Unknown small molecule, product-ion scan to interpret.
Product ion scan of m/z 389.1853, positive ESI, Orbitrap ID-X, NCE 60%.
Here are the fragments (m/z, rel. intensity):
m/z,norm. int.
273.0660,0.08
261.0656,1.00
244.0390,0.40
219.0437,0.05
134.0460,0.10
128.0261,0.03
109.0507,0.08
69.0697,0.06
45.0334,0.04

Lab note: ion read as [M+H]+, so M = 389.1853 - 1.0073 = 388.1780 Da.
Q: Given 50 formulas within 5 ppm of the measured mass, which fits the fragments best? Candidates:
C19H25ClN6O +0.5 ppm, 100%
C14H22F2N8O3 -0.7 ppm, 100%
C15H26FN6O3P -2.0 ppm, 97%
C17H29FN4OS2 +3.5 ppm, 92%
C17H24N8OS -3.5 ppm, 100%
Explained-intensity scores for C19H25ClN6O and C14H22F2N8O3 are indistinguishable; the molecular formula is C19H25ClN6O (+0.5 ppm, RDBE 10).
Product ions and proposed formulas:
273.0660 C12H10ClN6+, loss of C7H16O
261.0656 C11H10ClN6+, loss of C8H16O
244.0390 C11H7ClN5+, loss of C8H19NO
69.0697 C5H9+, loss of C14H17ClN6O
45.0334 C2H5O+, loss of C17H21ClN6
For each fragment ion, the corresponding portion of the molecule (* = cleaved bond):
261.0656 *Nc1nc(Nc2cccc(Cl)c2)c2ncn(*)c2n1
244.0390 *c1nc(Nc2cccc(Cl)c2)c2ncn(*)c2n1
69.0697 *CC(*)C(C)C
Conclusion: purvalanol A, C19H25ClN6O, CC(C)C(CO)Nc1nc(Nc2cccc(Cl)c2)c2ncn(C(C)C)c2n1.
Note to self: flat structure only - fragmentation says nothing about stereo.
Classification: Organoheterocyclic compounds > Imidazopyrimidines > Purines and purine derivatives
